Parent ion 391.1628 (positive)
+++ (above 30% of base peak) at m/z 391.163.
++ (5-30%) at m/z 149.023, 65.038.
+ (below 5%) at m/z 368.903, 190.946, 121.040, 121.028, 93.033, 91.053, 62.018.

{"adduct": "[M+Na]+", "formula": "C21H24N2O4", "rdbe": "11", "class": "Organic oxygen compounds > Organooxygen compounds > Ethers", "smiles": "O1C(C(=O)NCc2ccccc2)C(C(=O)NCc2ccccc2)OC1(C)C", "name": "N~4~,N~5~-dibenzyl-2,2-dimethyl-1,3-dioxolane-4,5-dicarboxamide", "instrument": "Orbitrap ID-X, MSn scans merged into one pseudo-MS2", "collision_energy": "NCE 20/40/45/60 merged"}
